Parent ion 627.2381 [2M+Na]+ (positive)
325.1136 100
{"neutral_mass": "302.1242", "formula": "C14H17F3N2O2", "instrument": "Bruker timsTOF Pro 2", "collision_energy": "stepped 20/40/60 eV", "ccs": "242.9"}
